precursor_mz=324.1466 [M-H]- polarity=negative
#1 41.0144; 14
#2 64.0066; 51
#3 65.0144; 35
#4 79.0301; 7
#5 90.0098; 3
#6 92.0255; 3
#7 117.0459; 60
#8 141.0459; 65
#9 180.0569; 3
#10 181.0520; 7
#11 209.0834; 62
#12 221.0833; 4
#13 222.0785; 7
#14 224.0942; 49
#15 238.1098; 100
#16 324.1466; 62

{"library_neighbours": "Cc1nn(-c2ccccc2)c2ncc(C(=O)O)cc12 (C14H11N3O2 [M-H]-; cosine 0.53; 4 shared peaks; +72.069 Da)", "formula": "C17H19N5O2", "fragments": "238.1098 C13H12N5-; 224.0942 C12H10N5-; 209.0834 C12H9N4-", "smiles": "Cc1nc(NCC2(O)CCOC2)c2cnn(-c3ccccc3)c2n1", "instrument": "Orbitrap ID-X, MSn scans merged into one pseudo-MS2", "collision_energy": "NCE 20/40/45/60 merged"}
